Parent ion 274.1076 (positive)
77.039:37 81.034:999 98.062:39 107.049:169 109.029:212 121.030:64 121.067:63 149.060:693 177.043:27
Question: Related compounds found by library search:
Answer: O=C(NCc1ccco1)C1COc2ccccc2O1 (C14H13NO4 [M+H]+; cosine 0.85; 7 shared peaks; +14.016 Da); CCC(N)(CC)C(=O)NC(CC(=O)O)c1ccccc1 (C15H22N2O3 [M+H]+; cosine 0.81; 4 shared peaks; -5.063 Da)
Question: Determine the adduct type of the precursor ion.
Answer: [M+H]+
Question: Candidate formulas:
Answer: C15H15NO4 (+0.8 ppm), C8H12F5N5 (-3.5 ppm), C7H20ClN5O2S (-8.4 ppm); 25 CHNOPSFCl formulas within 10 ppm
Question: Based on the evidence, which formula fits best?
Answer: C15H15NO4
Question: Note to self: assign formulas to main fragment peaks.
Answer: 149.060 C9H9O2+; 109.029 C6H5O2+; 81.034 C5H5O+
Question: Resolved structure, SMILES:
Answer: CC1Oc2ccccc2OC1C(=O)NCc1ccco1
Question: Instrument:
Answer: Bruker timsTOF Pro 2
Question: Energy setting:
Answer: 40 eV
Question: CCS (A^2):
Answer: 158.8
